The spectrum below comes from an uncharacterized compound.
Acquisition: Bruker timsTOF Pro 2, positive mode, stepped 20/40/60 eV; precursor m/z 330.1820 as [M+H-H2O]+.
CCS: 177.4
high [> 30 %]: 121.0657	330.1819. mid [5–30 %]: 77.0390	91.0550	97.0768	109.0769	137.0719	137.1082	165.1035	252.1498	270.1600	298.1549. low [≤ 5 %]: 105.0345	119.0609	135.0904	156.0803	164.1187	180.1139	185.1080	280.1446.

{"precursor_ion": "C18H24N3O3+", "fragments": "298.1549 C17H20N3O2+; 270.1600 C16H20N3O+; 165.1035 C9H13N2O+; 121.0657 C8H9O+; 91.0550 C7H7+", "diagnostic_ions": "77.0390 = phenyl", "formula": "C18H25N3O4", "rdbe": "8", "smiles": "O1CCOc2c1cccc2C(=O)N1CCN(C(=O)N(C)C)CC1(C)C"}
